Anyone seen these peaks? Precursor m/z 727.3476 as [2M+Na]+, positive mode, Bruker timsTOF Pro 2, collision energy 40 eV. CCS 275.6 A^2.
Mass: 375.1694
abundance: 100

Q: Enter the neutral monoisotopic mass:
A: 352.1787
Q: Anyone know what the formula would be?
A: C21H24N2O3
